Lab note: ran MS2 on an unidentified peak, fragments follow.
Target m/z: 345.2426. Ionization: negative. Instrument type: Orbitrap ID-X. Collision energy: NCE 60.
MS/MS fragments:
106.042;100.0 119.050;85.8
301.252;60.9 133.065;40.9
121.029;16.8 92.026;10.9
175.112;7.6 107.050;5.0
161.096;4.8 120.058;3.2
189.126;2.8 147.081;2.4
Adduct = [M-H]-
Neutral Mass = 346.2508
Precursor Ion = C22H33O3-
Fragments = 301.252 C21H33O-; 133.065 C9H9O-; 121.029 C7H5O2-; 119.050 C8H7O-; 106.042 C7H6O-
Neutral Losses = CO2 (carbon dioxide) to 301.252
Formula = C22H34O3
Rdbe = 6
Class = Benzoic acids and derivatives
Np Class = Polyketides / Aromatic polyketides
Groups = carboxylic acid, phenol, benzene ring, long alkyl chain
Smiles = C(CC=CCCCCCC)CCCCCc1cccc(O)c1C(=O)O
Name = Ginkgolic acid
Reported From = Ginkgo biloba, Anacardium occidentale
